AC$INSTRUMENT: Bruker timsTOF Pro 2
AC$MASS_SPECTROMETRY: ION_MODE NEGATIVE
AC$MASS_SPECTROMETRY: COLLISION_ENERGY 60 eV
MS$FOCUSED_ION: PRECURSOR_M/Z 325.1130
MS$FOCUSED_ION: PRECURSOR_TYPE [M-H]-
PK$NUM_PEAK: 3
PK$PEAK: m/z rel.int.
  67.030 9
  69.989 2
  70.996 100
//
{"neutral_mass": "326.1201", "formula": "C17H18N4OS", "fragments": "67.030 C3H3N2-", "smiles": "Cc1nc(Cc2ccccc2)sc1C(=O)NCCn1ccnc1"}
